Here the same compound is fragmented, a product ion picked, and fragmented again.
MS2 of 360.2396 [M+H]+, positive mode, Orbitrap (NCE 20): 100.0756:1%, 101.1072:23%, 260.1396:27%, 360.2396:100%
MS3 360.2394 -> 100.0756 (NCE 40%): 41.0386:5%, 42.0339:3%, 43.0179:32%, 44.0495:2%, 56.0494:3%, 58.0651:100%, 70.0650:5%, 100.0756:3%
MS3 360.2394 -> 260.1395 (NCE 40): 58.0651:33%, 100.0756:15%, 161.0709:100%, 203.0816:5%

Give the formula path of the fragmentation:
C19H30N5O2+ -(C14H20N4O)-> C5H10NO+
C19H30N5O2+ -(C5H12N2)-> C14H18N3O2+
{"formula": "C19H29N5O2", "smiles": "Cc1[nH]c(=O)c(C#N)c(C)c1CCC(=O)NCC(C)N1CCN(C)CC1"}
